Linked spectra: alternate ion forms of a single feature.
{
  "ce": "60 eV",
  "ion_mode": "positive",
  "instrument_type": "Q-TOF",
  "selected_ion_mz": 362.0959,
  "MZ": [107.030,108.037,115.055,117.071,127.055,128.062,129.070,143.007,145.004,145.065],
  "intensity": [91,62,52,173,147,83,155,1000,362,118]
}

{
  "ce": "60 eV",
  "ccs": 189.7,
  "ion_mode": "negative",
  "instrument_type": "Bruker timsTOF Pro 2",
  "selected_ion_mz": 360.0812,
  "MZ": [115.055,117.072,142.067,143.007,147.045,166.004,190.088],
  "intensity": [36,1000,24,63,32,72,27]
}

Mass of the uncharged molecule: 361.0886 from 362.0959 as [M+H]+; 361.0885 from 360.0812 as [M-H]-.
- What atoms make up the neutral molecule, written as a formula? C19H17ClFNO3
- Peak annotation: from the [M-H]- precursor, 147.045 C9H7O2-, 143.007 C7H5ClF-, 115.055 C9H7-
- Any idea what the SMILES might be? O=C(O)C1CN(C(=O)Cc2c(F)cccc2Cl)CC1c1ccccc1
